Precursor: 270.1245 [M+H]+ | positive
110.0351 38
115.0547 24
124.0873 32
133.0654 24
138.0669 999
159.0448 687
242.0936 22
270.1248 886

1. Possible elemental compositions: C12H16FN3O3 (-1.3 ppm), C7H17ClFN7O (+1.9 ppm), C15H15N3O2 (+3.0 ppm), C14H20ClNO2 (-3.8 ppm), C12H19N3O2S (-9.6 ppm); 18 CHNOPSFCl formulas within 10 ppm
2. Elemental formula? C15H15N3O2
3. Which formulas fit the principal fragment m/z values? 159.0448 C10H7O2+; 138.0669 C6H8N3O+; 110.0351 C4H4N3O+
4. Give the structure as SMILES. CCn1nccc1NC(=O)C1=Cc2ccccc2OC1
5. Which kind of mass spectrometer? Bruker timsTOF Pro 2
6. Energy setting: 20 eV
7. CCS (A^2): 168.0
